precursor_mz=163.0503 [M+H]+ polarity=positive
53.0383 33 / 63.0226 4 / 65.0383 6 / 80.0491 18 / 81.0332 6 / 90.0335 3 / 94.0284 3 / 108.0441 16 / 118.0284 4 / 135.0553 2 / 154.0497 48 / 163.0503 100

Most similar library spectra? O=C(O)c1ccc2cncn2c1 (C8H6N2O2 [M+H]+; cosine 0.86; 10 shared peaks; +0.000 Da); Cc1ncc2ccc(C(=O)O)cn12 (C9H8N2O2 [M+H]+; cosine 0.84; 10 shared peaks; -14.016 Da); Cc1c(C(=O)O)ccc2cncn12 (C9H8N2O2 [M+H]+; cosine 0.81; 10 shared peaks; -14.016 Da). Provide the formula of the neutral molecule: C8H6N2O2. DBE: 7. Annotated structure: c1c(C(=O)O)ccn2cncc12. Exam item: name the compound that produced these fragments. IMIDAZO[1,5-A]PYRIDINE-7-CARBOXYLIC ACID. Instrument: Orbitrap ID-X. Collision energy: merged NCE 20/45/60.
